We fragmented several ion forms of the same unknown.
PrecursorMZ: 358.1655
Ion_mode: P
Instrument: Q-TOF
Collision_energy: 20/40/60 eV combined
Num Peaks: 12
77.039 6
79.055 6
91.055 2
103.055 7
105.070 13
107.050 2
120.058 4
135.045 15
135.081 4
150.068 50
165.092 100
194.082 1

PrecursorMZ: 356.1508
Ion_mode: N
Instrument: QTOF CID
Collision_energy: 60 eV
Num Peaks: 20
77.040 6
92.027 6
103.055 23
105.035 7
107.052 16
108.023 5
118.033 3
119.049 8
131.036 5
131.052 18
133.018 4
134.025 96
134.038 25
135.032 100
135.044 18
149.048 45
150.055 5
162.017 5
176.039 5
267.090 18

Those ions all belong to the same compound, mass 357.1582 from 358.1655 as [M+H]+, 357.1581 from 356.1508 as [M-H]-.
formula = C20H23NO5
fragments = from the [M+H]+ precursor, 165.092 C10H13O2+, 150.068 C9H10O2+, 135.045 C8H7O2+, 105.070 C8H9+, 103.055 C8H7+
smiles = COc1ccc(OC)c(C(C)NC(=O)CCc2ccc(C(=O)O)cc2)c1
name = 4-(2-{[1-(2,5-dimethoxyphenyl)ethyl]carbamoyl}ethyl)benzoic acid
